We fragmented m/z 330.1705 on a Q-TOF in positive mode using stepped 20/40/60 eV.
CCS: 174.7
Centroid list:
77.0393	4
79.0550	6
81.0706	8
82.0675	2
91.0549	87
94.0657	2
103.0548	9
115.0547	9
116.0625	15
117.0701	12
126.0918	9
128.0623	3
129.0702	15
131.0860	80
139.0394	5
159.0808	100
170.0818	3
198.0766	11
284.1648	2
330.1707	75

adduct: [M+H]+
formula: C19H23NO4
smiles: O=C(N1CC2COCCC2(C(=O)O)C1)C1(Cc2ccccc2)CC1
